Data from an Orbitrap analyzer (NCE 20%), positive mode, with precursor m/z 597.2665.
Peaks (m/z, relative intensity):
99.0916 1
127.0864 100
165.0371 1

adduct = [M+H]+
formula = C33H36N6O3S
precursor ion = C33H37N6O3S+
fragments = 127.0864 C6H11N2O+
rdbe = 19
